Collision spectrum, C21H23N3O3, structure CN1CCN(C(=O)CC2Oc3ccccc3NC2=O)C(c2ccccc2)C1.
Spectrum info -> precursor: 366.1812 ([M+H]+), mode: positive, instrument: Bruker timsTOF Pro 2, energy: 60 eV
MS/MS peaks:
Mz = [93.0342,105.0702,119.0733,120.0447,124.0396,134.0971,144.0449,148.0397,161.0710,171.0560,172.0399]
rel_int = [6,2,5,100,10,11,11,34,4,6,19]
label = ["C6H5O+","C8H9+","C8H9N+","C7H6NO+","C6H6NO2+","C9H12N+","C9H6NO+","C8H6NO2+","C9H9N2O+","C10H7N2O+","C10H6NO2+"]
Ion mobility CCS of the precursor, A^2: 189.7
